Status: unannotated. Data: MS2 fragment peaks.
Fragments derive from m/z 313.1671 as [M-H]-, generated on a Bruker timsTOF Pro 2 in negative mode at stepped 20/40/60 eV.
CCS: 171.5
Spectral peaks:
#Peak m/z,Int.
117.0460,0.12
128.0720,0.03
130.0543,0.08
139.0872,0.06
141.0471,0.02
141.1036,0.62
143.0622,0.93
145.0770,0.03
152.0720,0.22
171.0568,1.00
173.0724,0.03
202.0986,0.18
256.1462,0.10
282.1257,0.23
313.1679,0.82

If [M-H]- is correct, the neutral compound is 313.1671 + 1.0073 = 314.1744 Da.
Of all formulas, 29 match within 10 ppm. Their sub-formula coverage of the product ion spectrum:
C8H24FN8O2P 0.0 ppm, 90%
C17H22N4O2 +0.3 ppm, 98%
C9H24ClFN8O -0.6 ppm, 55%
C9H26N6O4S +2.4 ppm, 61%
C10H19FN10O +5.2 ppm, 59%
Most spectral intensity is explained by C17H22N4O2; it sits at +0.3 ppm with RDBE 9.
Reading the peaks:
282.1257 C16H16N3O2-, loss of methylamine (CH5N)
256.1462 C15H18N3O-, loss of C2H3NO
202.0986 C11H12N3O-, loss of C6H9NO
171.0568 C10H7N2O-, loss of C7H14N2O
152.0720 C8H10NO2-, loss of C9H11N3
143.0622 C9H7N2-, loss of C8H14N2O2
141.1036 C7H13N2O-, loss of C10H8N2O
130.0543 C8H6N2-, loss of C9H15N2O2
117.0460 C7H5N2-, loss of C10H16N2O2
Identified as c12ccccc1[nH]c(CCC(=O)N1CCCCC1C(=O)NC)n2 (molecular formula C17H22N4O2).
Mirror-image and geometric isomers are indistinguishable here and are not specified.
